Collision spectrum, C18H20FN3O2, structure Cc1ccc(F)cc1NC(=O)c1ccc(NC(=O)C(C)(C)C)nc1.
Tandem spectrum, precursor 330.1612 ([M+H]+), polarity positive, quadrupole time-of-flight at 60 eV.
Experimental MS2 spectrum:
66.0343=0.15 C4H4N+;78.0344=0.75 C5H4N+;93.0449=0.89 C5H5N2+;94.0529=0.54 C5H6N2+;103.0292=0.11 C6H3N2+;105.0447=0.07 C6H5N2+;109.0454=0.37 C7H6F+;121.0400=1.00 C6H5N2O+;124.0563=0.53 C7H7FN+;152.0511=0.34 C8H7FNO+;158.0414=0.10;174.0721=0.07;177.0827=0.07;184.0564=0.52;186.0625=0.09;202.0673=0.13;210.0587=0.17 C13H7FN2+;211.0669=0.27 C13H8FN2+;229.0782=0.12 C13H10FN2O+;246.1039=0.16 C13H13FN3O+
CCS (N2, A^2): 186.9
